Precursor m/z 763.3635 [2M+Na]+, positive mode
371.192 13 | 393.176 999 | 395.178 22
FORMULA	C19H25F3N2O2
INSTRUMENT	Bruker timsTOF Pro 2
COLLISION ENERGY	60 eV
CCS	259.3
